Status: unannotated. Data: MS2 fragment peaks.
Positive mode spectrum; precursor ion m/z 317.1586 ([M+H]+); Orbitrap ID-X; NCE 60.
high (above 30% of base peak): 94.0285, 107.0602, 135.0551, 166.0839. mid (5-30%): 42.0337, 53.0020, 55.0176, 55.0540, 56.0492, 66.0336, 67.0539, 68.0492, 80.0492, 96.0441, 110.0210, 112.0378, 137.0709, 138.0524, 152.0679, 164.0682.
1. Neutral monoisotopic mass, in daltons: 316.1511
2. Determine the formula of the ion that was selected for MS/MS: C14H20F3N4O+
3. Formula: C14H19F3N4O
4. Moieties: amide; tertiary amine; piperidine; pyrimidine; trifluoromethyl
5. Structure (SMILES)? Cc1nc(C)ncc1C(=O)NC1CCCN(CC(F)(F)F)C1
